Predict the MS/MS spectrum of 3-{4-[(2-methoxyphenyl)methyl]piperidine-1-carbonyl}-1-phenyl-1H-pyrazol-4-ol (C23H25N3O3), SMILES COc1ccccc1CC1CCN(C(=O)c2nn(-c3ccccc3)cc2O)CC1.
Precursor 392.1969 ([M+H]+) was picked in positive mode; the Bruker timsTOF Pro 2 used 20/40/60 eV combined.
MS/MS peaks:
392.1984  100 C23H26N3O3+, 206.1550  67 C13H20NO+, 187.0513  64 C10H7N2O2+, 121.0658  7 C8H9O+, 104.0502  6 C7H6N+, 77.0393  4 C6H5+, 91.0549  3 C7H7+, 132.0463  3
CCS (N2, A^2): 202.3
